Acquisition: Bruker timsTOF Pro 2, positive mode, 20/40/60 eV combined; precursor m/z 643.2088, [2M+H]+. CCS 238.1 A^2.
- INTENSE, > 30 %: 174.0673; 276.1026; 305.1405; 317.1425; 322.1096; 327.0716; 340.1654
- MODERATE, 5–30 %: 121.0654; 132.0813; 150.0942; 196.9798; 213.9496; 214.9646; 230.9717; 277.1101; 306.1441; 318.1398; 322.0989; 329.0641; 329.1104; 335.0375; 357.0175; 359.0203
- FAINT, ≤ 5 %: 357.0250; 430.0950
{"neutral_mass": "321.1001", "precursor_ion": "C38H31N2O8+", "formula": "C19H15NO4", "groups": "carboxylic acid; amide; benzene ring; furan", "smiles": "O=C(O)C1c2ccccc2CCN1C(=O)c1cc2ccccc2o1"}
